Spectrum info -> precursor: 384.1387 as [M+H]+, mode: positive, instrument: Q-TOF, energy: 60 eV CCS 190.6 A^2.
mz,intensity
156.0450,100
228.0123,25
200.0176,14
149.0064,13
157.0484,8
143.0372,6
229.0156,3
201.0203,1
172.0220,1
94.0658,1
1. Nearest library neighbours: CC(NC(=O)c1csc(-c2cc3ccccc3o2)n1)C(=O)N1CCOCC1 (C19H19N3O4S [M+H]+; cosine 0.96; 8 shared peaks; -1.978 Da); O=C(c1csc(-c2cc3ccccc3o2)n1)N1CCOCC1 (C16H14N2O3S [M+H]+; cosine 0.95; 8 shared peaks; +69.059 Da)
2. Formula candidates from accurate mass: C9H24ClF2N7O3S (-1.0 ppm), C20H21N3O3S (+2.8 ppm), C20H21F4NS (-4.3 ppm), C13H23F5NO4P (+7.7 ppm), C11H23Cl2N9O2 (-9.8 ppm); 112 CHNOPSFCl formulas within 10 ppm
3. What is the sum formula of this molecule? C20H21N3O3S
4. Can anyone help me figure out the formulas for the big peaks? 228.0123 C12H6NO2S+, 200.0176 C11H6NOS+
5. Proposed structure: CCNC(=O)C1CCN(C(=O)c2csc(-c3cc4ccccc4o3)n2)CC1
